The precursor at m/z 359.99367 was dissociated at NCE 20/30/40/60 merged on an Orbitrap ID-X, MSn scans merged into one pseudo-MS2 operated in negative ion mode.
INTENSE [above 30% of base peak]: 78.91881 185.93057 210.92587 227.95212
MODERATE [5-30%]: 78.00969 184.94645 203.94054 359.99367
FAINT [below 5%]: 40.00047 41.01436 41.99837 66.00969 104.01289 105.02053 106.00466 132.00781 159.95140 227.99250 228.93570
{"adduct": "[M-H]-", "neutral_mass": "361.0022", "formula": "C10H12BrN5O5", "fragments": "227.95212 C5H3BrN5O-; 210.92587 C5BrN4O-; 184.94645 C4H2BrN4-; 78.91881 Br-", "rdbe": "7", "class": "Nucleosides, nucleotides, and analogues / Purine nucleosides", "smiles": "Nc1nc(=O)c2nc(Br)n(C3OC(CO)C(O)C3O)c2[nH]1", "name": "8-Bromoguanosine"}
